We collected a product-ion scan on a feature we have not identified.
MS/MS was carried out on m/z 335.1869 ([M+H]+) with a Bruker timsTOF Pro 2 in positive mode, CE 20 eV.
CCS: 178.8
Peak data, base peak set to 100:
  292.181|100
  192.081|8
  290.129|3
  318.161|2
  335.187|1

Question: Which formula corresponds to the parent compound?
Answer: C20H22N4O
Question: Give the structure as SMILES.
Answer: N#Cc1ccccc1-c1ccc(CN2CCCN(C(N)=O)CC2)cc1
